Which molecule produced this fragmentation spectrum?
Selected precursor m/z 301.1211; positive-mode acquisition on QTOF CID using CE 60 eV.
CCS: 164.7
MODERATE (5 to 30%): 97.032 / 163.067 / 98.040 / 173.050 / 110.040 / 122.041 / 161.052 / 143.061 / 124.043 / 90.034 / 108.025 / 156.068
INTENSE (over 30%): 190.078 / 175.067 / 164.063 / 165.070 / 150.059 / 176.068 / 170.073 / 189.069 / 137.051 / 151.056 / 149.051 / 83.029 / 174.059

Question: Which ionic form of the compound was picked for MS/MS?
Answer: [M+H]+
Question: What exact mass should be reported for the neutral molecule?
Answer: 300.1135
Question: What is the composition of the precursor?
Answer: C14H14FN6O+
Question: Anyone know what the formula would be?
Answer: C14H13FN6O
Question: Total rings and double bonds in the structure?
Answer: 11
Question: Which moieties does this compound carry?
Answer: aniline nitrogen; benzene ring; aryl fluoride
Question: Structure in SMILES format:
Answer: o1ccc(CNc2ccc(F)c(-n3nnnc3C3CC3)c2)n1
